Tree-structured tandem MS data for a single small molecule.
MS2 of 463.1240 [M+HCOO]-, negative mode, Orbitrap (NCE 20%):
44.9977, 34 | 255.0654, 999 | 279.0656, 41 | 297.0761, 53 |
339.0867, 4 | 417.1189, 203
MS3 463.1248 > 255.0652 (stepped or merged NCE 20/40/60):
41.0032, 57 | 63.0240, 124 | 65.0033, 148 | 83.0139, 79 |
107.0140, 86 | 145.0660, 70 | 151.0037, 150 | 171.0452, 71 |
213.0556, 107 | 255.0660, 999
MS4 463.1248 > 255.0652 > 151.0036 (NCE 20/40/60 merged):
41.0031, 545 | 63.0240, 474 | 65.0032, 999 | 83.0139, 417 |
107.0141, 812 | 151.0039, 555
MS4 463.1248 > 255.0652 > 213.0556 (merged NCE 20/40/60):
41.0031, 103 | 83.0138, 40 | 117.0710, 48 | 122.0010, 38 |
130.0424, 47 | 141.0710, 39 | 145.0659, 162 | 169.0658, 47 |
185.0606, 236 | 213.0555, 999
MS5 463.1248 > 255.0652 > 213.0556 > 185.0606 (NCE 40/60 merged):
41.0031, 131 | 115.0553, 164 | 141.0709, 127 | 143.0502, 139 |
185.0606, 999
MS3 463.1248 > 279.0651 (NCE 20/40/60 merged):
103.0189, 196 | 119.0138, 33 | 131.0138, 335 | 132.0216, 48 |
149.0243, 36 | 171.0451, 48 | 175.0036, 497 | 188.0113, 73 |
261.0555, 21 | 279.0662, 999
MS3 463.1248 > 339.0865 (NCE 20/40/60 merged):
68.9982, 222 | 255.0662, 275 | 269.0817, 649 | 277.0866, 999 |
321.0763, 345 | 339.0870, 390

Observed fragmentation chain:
C22H23O11- -(C7H12O7)-> C15H11O4- -(C8H8)-> C7H3O4-
C22H23O11- -(C7H12O7)-> C15H11O4- -(C2H2O)-> C13H9O3- -(CO)-> C12H9O2-
C22H23O11- -(C5H12O7)-> C17H11O4-
C22H23O11- -(C3H8O5)-> C19H15O6-
Formula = C21H22O9
Class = Flavonoids
Np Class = Shikimates and Phenylpropanoids; Flavonoids
Name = Pinocembrin-7-O-D-glucoside
Smiles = O=C1CC(c2ccccc2)Oc2cc(OC3OC(CO)C(O)C(O)C3O)cc(O)c21
Reported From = Viscum articulatum, Viscum coloratum
